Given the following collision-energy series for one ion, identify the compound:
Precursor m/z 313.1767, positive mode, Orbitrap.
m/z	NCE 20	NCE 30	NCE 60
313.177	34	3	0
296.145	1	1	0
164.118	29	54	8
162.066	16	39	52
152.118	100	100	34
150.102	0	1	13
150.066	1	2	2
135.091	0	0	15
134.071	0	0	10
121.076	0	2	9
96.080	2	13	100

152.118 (C8H14N3+) rules the low-energy spectrum, and 96.080 (C6H10N+) rules the high-energy one.
Adduct	[M+H]+
Formula	C16H20N6O
Smiles	COc1ccc2[nH]c(CN3CCC(c4ncc[nH]4)CC3)nc2n1
